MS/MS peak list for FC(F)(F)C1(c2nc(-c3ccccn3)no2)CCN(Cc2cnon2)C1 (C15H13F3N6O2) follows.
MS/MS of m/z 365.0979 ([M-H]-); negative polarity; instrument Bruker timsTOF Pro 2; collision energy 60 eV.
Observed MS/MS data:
mz,intensity
91.031,21
92.026,23
118.041,28
119.025,22
139.032,21
146.035,20
196.052,100
223.063,65
